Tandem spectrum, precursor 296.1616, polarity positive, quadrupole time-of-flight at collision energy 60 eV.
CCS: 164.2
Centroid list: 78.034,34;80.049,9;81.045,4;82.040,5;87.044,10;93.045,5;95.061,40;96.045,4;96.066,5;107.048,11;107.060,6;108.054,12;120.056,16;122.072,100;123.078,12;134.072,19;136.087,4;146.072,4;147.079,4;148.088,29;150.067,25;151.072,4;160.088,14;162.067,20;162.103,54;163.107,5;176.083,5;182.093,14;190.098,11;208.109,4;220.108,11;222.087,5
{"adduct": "[M+H]+", "precursor_ion": "C14H22N3O4+", "formula": "C14H21N3O4", "smiles": "n1nc2n(c1C1(OCC)CCOC1)CC(C(=O)OC)CC2"}
